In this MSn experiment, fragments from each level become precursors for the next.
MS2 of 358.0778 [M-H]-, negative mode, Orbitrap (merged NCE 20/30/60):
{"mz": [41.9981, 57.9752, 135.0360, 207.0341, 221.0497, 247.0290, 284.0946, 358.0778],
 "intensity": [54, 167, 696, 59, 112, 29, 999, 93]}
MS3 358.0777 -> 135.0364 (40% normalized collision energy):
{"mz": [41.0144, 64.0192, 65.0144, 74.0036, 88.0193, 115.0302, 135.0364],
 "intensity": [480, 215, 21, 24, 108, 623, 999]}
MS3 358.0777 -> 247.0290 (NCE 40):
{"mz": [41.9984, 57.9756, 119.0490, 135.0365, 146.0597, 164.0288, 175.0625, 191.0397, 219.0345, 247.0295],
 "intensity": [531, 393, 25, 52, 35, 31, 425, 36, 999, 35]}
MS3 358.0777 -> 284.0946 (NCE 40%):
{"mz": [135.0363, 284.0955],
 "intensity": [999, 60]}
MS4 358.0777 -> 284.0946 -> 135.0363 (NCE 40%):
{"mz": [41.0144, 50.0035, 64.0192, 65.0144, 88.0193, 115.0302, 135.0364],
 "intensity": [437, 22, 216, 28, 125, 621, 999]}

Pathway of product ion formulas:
C16H13FN5O2S- -(C6H6FN)-> C10H7N4O2S-
Formula: C16H14FN5O2S. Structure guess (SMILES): Cc1nc2nc(SCC(=O)Nc3ccc(F)cc3)[nH]c(=O)c2nc1C.
